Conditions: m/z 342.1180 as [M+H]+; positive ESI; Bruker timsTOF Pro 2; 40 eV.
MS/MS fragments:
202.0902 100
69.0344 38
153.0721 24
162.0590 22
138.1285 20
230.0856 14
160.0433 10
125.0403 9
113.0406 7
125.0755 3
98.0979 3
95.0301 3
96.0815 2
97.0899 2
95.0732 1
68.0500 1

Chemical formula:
C16H20FNO4S
Functional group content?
amide, benzene ring, pyrrolidine, aryl fluoride
Canonical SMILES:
CC(C)(Oc1ccc(F)cc1)C(=O)N1CC2CS(=O)(=O)CC2C1
